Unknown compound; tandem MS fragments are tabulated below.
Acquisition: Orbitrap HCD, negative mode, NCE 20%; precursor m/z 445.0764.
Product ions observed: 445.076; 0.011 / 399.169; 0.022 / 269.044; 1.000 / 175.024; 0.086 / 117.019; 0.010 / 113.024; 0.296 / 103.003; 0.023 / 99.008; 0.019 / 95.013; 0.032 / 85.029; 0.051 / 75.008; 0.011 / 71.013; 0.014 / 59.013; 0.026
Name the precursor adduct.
[M-H]-
Computed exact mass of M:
446.0849
Proposed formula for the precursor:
C21H17O11-
Fragment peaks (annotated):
269.044 C15H9O5-, 175.024 C6H7O6-, 113.024 C5H5O3-, 95.013 C5H3O2-, 85.029 C4H5O2-
Which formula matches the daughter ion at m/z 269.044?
C15H9O5-
In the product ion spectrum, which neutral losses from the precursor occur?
C6H8O6 (an anhydro-hexuronic acid) to 269.044
Diagnostic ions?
175.024 = glucuronate minus water; 113.024 = hexuronic-acid or hexose ring fragment; 59.013 = acetate or sugar cross-ring ion
From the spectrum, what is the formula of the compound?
C21H18O11
DBE:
13
What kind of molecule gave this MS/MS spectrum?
Flavonoids / Flavonoid glycosides
NPClassifier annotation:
Shikimates and Phenylpropanoids / Flavonoids
What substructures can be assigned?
carboxylic acid, phenol, alcohol, glycoside, benzene ring
Common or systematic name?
Baicalin
Predicted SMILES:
c1(OC2OC(C(=O)O)C(O)C(O)C2O)cc2oc(-c3ccccc3)cc(=O)c2c(O)c1O
